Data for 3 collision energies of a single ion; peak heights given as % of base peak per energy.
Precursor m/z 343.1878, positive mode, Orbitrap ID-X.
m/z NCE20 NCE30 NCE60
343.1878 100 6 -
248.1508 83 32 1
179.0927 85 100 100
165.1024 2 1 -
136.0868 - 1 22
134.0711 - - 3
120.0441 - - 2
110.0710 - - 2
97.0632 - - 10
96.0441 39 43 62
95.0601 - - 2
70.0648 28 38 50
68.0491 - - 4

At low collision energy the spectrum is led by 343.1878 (C17H23N6O2+); at high energy, 179.0927 (C8H11N4O+) takes over.
Which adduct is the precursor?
[M+H]+
Fragment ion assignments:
248.1508 C12H18N5O+; 179.0927 C8H11N4O+; 136.0868 C7H10N3+; 96.0441 C5H6NO+; 70.0648 C4H8N+
Neutral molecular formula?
C17H22N6O2
Proposed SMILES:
Cc1nc2n(n1)CC(NC(=O)N1CCC(Oc3ccncc3)C1)CC2
